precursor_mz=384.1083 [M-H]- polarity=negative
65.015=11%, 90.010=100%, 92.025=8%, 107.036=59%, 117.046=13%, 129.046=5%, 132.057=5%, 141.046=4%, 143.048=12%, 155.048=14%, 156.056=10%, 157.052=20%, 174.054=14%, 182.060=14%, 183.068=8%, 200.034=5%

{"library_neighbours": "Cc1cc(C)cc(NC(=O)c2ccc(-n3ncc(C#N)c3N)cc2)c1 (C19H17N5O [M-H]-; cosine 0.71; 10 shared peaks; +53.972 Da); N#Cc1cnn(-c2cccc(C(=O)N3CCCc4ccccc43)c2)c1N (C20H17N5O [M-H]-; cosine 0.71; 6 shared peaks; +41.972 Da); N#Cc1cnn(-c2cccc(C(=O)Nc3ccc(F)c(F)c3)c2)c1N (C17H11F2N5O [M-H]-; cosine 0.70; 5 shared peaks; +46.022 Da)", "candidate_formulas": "C18H21F2NO4S (-0.9 ppm), C19H14F3N5O (+1.4 ppm), C13H24FN3O5S2 (+3.7 ppm), C15H29Cl2N3S2 (-6.3 ppm); 120 CHNOPSFCl formulas within 10 ppm", "formula": "C19H14F3N5O", "smiles": "Cc1cc(NC(=O)c2ccc(-n3ncc(C#N)c3N)cc2)cc(C(F)(F)F)c1", "instrument": "Bruker timsTOF Pro 2", "collision_energy": "60 eV", "ccs": "196.6"}
